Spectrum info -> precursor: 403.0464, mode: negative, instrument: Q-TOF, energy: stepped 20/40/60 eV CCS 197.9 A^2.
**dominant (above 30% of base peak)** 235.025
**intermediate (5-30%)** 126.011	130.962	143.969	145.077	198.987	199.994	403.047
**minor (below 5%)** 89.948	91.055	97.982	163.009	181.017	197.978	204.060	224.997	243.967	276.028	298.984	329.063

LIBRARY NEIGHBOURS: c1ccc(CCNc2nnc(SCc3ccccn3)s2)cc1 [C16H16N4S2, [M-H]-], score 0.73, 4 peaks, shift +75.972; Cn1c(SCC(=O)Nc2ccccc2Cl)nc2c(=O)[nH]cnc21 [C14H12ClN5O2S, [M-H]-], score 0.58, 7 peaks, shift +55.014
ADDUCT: [M-H]-
CANDIDATE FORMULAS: C18H17ClN4OS2 (+1.1 ppm), C9H14ClF5N4O6 (+3.6 ppm), C20H17FO4S2 (-3.8 ppm), C15H19Cl2N4O3P (-8.7 ppm); 258 CHNOPSFCl formulas within 10 ppm
FORMULA: C18H17ClN4OS2
FRAGMENTS: 204.060 C10H10N3S-, 199.994 C8H7ClNOS-, 143.969 C3H2N3S2-, 126.011 C6H5ClN-
SMILES: O=C(CSc1nnc(NCCc2ccccc2)s1)Nc1ccccc1Cl
NAME: N-(2-chlorophenyl)-2-({5-[(2-phenylethyl)amino]-1,3,4-thiadiazol-2-yl}sulfanyl)acetamide
